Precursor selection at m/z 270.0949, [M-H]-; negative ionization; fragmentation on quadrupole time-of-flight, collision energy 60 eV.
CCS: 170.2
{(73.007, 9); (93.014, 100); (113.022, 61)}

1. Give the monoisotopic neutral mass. 271.1020
2. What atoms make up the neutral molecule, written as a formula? C13H15F2NO3
3. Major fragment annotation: 113.022 C6H3F2-, 93.014 C6H2F-, 73.007 C6H-
4. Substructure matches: carboxylic acid; amide; benzene ring; aryl fluoride
5. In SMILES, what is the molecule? CCC(=O)N(CCC(=O)O)Cc1ccc(F)c(F)c1
